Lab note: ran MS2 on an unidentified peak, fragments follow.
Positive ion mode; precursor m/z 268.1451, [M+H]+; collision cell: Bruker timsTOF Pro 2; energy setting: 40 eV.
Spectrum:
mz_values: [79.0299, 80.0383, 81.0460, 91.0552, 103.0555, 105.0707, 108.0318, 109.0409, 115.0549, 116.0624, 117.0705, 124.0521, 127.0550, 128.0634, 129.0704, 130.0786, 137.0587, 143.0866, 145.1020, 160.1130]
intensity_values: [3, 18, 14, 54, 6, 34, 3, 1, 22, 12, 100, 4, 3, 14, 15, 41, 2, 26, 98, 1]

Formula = C16H17N3O
Smiles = O=C(NCC1CCCc2ccccc21)c1cnccn1
